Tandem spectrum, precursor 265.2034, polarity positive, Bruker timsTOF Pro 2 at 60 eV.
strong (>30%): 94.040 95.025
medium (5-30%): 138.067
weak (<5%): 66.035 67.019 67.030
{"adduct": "[M+H]+", "formula": "C14H24N4O", "smiles": "O=C(NCCNC(CCC)C1CCC1)c1ccn[nH]1", "name": "N-{2-[(1-cyclobutylbutyl)amino]ethyl}-1H-pyrazole-5-carboxamide"}
